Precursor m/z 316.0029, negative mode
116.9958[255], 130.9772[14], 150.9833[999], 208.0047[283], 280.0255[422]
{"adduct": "[M+Cl]-", "formula": "C10H10F3NO3S", "smiles": "CN(CCC(=O)O)C(=O)c1ccsc1C(F)(F)F", "instrument": "Orbitrap ID-X, MSn scans merged into one pseudo-MS2", "collision_energy": "stepped or merged NCE 15/20/40/60"}
